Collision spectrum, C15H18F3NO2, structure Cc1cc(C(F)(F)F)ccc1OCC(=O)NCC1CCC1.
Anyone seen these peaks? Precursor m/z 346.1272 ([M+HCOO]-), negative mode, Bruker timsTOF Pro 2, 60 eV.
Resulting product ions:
175.0368:11 155.0309:100[C8H5F2O-] 135.0242:14
